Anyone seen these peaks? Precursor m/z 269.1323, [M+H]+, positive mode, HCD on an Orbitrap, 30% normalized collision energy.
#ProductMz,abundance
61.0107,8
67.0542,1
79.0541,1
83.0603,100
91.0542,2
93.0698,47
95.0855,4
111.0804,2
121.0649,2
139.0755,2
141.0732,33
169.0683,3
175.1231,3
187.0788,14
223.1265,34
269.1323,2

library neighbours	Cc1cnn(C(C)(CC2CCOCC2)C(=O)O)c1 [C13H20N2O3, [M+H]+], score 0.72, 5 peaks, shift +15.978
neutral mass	268.1245
candidate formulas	C13H20N2O2S (+1.8 ppm), C8H15F3N6O (-3.4 ppm), C18H17FO (-4.9 ppm), C8H21ClN6S (+5.0 ppm); 11 CHNOPSFCl formulas within 5 ppm
formula	C13H20N2O2S
fragments	223.1265 C12H19N2S+, 187.0788 C9H15O2S+, 141.0732 C8H13S+, 93.0698 C7H9+, 83.0603 C4H7N2+
groups	carboxylic acid, thioether, pyrazole
smiles	CSCC1CCC(C(=O)O)(n2cc(C)cn2)CC1
